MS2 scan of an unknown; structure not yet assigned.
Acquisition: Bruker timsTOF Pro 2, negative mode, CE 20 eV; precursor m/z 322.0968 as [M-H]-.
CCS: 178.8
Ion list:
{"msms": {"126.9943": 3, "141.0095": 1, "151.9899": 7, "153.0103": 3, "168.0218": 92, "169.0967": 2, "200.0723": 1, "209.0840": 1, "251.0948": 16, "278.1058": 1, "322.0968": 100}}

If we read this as [M-H]-, the neutral should be 322.0968 + 1.0073 = 323.1041 Da.
55 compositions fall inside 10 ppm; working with C15H18ClN3O3 (+1.3 ppm; RDBE 8).
Going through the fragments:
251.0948 C13H16ClN2O-, loss of C2HNO2
168.0218 C8H7ClNO-, loss of C7H10N2O2
151.9899 C7H3ClNO-, loss of C8H14N2O2
126.9943 C6H4ClO-, loss of C9H13N3O2
The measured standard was N'-(5-chloro-2,3-dihydro-1-benzofuran-3-yl)-N-{[(1s,3s)-3-aminocyclobutyl]methyl}ethanediamide (C15H18ClN3O3), SMILES N(C(=O)C(=O)NCC1CC(N)C1)C1COc2ccc(Cl)cc21.
Any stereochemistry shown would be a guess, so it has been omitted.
